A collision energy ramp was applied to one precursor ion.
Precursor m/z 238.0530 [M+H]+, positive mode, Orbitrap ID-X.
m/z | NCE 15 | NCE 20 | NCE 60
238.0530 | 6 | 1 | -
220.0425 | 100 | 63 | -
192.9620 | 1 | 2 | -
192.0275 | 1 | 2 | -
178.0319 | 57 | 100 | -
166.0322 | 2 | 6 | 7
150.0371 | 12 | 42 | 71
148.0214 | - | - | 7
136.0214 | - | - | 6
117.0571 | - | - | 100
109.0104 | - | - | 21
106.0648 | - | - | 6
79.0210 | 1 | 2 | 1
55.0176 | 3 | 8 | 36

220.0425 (C11H10NO2S+) dominates at low energy and 117.0571 (C8H7N+) at high energy.
1. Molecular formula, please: C11H11NO3S
2. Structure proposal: O=C(O)CCN1C(=O)CSc2ccccc21
